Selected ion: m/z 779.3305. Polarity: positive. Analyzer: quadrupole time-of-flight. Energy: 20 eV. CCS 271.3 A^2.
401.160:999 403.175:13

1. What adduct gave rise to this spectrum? [2M+Na]+
2. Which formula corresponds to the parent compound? C21H22N4O3
3. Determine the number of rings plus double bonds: 13
